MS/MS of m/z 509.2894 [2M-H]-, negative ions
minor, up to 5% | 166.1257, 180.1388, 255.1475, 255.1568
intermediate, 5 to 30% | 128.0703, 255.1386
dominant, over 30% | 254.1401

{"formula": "C13H21NO4", "fragments": "254.1401 C13H20NO4-; 180.1388 C11H18NO-; 128.0703 C6H10NO2-", "rdbe": "4", "smiles": "CC1CC(C(=O)NC2CCC(C(=O)O)C2)CCO1", "instrument": "Bruker timsTOF Pro 2", "collision_energy": "stepped 20/40/60 eV", "ccs": "227.3"}
